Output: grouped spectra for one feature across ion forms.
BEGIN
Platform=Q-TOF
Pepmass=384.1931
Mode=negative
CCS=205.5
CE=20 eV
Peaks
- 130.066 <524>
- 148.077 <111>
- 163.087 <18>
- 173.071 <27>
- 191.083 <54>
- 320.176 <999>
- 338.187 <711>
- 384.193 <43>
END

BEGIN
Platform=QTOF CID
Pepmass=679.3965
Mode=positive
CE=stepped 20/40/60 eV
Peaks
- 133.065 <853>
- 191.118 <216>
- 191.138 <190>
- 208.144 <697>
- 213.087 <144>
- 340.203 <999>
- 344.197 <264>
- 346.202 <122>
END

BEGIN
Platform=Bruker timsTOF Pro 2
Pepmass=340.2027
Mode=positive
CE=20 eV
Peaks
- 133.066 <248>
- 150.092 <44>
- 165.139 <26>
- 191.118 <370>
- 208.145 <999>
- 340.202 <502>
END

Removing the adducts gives 339.1949 from 384.1931 as [M+HCOO]-, 339.1946 from 679.3965 as [2M+H]+, 339.1954 from 340.2027 as [M+H]+.
- Deduce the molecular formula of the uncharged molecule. C20H25N3O2
- What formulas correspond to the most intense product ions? from the [M+HCOO]- precursor, 338.187 C20H24N3O2-, 320.176 C20H22N3O-, 191.083 C10H11N2O2-, 148.077 C9H10NO-, 130.066 C9H8N-
- Structure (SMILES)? c12ccccc1C(NC(=O)NCC(c1cccnc1)C(C)C)C(O)C2
